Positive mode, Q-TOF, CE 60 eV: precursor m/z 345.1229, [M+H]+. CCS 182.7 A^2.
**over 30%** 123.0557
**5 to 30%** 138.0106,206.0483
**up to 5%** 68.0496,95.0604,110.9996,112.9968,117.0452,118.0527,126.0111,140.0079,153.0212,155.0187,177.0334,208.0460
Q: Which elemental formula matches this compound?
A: C16H17ClN6O
Q: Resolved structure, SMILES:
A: Cc1cn(C)nc1C(=O)NCCc1nc(-c2ccc(Cl)cc2)n[nH]1
Q: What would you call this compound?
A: N-{2-[3-(4-chlorophenyl)-1H-1,2,4-triazol-5-yl]ethyl}-1,4-dimethyl-1H-pyrazole-3-carboxamide
